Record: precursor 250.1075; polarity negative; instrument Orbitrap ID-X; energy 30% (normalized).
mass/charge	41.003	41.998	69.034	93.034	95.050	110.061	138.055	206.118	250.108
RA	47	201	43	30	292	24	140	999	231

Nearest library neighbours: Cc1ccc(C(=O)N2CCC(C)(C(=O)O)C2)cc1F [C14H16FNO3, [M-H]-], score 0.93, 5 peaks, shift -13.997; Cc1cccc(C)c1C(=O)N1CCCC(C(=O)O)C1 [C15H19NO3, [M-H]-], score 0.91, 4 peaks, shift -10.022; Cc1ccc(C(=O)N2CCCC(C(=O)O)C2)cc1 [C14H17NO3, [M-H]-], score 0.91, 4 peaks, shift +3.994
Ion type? [M-H]-
Which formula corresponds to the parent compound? C13H17NO4
Ring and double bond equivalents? 6
Output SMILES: Cc1cc(C)c(C(=O)N2CCC(C)(C(=O)O)C2)o1
